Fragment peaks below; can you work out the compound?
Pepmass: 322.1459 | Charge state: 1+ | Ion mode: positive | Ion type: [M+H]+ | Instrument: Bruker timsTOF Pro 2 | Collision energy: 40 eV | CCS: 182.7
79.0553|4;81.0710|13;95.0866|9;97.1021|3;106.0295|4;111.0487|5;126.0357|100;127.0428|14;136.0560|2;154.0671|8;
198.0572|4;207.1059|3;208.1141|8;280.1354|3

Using [M+H]+, the arithmetic 322.1459 - 1.0073 gives 321.1386 Da for M.
Of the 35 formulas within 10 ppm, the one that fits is C17H20FNO4 (+3.1 ppm, RDBE 8).
Explained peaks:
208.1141 C12H15FNO+, loss of C5H6O3
198.0572 C9H9FNO3+, loss of C8H12O
154.0671 C8H9FNO+, loss of C9H12O3
126.0357 C6H5FNO+, loss of C11H16O3
111.0487 C6H6FN+, loss of C11H15O4
95.0866 C7H11+, loss of C10H10FNO4
81.0710 C6H9+, loss of C11H12FNO4
The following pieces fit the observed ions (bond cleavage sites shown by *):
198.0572 *Nc1ccc(OC(C)C(=O)O)c(F)c1
154.0671 *Nc1ccc(OC(*)C)c(F)c1
126.0357 *Nc1ccc(O*)c(F)c1
111.0487 *Nc1ccc(*)c(F)c1
Final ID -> CC(Oc1ccc(NC(=O)CC2=CCCCC2)cc1F)C(=O)O | C17H20FNO4
